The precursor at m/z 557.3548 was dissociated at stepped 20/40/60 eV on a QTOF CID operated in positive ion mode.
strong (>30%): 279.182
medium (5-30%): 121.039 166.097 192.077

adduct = [2M+H]+
formula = C14H22N4O2
fragments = 279.182 C14H23N4O2+, 166.097 C8H12N3O+, 121.039 C6H5N2O+
smiles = CCC(CC)NC(=O)Nc1cccc(C(=O)N(C)C)n1
